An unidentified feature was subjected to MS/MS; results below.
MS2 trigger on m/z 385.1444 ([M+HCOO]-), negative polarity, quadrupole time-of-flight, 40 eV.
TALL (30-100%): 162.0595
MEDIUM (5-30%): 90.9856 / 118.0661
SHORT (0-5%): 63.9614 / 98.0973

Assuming [M+HCOO]-, what neutral mass results? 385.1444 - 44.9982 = 340.1462 Da.
Of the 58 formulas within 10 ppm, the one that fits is C16H24N2O4S (+1.5 ppm, RDBE 6).
Fragment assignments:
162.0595 C6H12NO2S-, loss of C11H13NO4
118.0661 C8H8N-, loss of C9H17NO6S
98.0973 C6H12N-, loss of C11H13NO6S
90.9856 C2H3O2S-, loss of C15H22N2O4
63.9614 O2S-, loss of C17H25N2O4
All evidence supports C16H24N2O4S with the connectivity COC(CNC(=O)N1CCS(=O)(=O)CCC1C)c1ccccc1.
A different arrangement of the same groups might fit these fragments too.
